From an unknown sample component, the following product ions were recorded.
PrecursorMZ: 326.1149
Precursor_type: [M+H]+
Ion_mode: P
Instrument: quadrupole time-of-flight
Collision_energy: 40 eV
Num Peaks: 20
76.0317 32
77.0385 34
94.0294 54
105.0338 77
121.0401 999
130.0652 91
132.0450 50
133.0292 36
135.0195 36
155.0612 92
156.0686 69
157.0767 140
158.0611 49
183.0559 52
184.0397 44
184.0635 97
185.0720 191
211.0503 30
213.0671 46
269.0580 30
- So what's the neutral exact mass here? 325.1063
- Assign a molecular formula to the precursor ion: C17H16N3O4+
- What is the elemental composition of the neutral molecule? C17H15N3O4
- Annotated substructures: amide; benzene ring; furan
- Structure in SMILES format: O=C(NC1CC1)c1cccc(OCc2nc(-c3ccoc3)no2)c1
